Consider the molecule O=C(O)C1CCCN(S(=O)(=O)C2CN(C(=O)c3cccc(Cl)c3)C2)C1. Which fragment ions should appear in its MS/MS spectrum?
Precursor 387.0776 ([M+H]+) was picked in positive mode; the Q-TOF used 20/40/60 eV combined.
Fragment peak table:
s (>30%): m/z 111.000 [C6H4Cl+]; 138.995 [C7H4ClO+]; 168.102; 387.078 [C16H20ClN2O5S+]
m (5-30%): m/z 112.076 [C6H10NO+]; 142.087; 194.037 [C10H9ClNO+]; 258.000 [C10H9ClNO3S+]
w (<5%): m/z 75.023 [C6H3+]; 96.081 [C6H10N+]; 122.097; 170.118; 323.116; 369.067 [C16H18ClN2O4S+]
Collision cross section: 186.7
